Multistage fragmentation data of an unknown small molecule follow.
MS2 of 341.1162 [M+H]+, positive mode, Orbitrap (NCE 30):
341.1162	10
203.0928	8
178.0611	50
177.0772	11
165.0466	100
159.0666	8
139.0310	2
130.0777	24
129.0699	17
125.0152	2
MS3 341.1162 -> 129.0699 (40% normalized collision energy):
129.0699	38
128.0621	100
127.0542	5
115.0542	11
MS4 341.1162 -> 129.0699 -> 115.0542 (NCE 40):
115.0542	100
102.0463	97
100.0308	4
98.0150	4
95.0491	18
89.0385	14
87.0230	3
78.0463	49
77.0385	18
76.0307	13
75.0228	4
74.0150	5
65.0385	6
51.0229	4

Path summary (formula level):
C18H18ClN4O+ -(C8H9ClN4O)-> C10H9+ -(CH2)-> C9H7+
FORMULA	C18H17ClN4O
SMILES	c1(Cl)ccc(C2CC(NC(=O)c3ccnc4nc(C)[nH]c34)C2)cc1
